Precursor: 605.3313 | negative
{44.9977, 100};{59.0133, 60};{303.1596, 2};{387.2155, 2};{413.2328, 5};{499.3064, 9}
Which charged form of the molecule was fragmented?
[M+HCOO]-
Formula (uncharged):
C32H48O8
Do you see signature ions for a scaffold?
59.0133 = acetate or sugar cross-ring ion
Chemotaxonomic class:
Lipids and lipid-like molecules / Steroids and steroid derivatives
Title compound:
CUCURBITACIN Q1
Putative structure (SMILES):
CC(C)(C=CC(=O)C(C)(O)C1C(O)CC2(C)C3CC=C4C(CC(O)C(O)C4(C)C)C3(C)C(=O)CC12C)OC(C)=O
MS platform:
Orbitrap ID-X
Collision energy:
NCE 30
